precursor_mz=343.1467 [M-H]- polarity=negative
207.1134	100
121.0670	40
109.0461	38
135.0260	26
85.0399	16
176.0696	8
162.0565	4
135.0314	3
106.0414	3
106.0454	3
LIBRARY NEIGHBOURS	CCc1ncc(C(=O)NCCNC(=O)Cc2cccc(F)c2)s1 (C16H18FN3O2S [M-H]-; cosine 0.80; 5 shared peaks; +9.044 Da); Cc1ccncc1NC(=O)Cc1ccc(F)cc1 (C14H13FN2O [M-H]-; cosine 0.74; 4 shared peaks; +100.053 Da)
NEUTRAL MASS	344.1536
FORMULA	C19H21FN2O3
FRAGMENTS	207.1134 C11H15N2O2-, 162.0565 C9H8NO2-, 135.0260 C8H4FO-, 109.0461 C7H6F-, 106.0414 C7H6O-, 85.0399 C3H5N2O-
RDBE	10
SMILES	c1(C)cc(OC)ccc1C(=O)NCCNC(=O)Cc1ccc(F)cc1
INSTRUMENT	Bruker timsTOF Pro 2
COLLISION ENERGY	40 eV
CCS	183.9
